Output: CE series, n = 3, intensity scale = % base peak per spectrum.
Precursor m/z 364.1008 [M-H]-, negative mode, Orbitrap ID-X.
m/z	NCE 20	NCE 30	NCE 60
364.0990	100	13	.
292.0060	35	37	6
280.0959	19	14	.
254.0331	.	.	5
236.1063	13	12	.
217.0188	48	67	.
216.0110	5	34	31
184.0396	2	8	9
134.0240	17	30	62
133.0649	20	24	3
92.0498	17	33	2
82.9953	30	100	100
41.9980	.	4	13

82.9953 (C4H3S-) becomes the base peak at high energy, while 364.0990 (C21H18NO3S-) holds that role at low energy.
FRAGMENTS: 280.0959 C17H14NO3-; 236.1063 C16H14NO-; 217.0188 C11H7NO2S-; 216.0110 C11H6NO2S-; 134.0240 C7H4NO2-; 133.0649 C9H9O-; 92.0498 C6H6N-; 82.9953 C4H3S-
FORMULA: C21H19NO3S
SMILES: Cc1ccc(C(=O)COc2cccc(NC(=O)c3cccs3)c2)cc1C
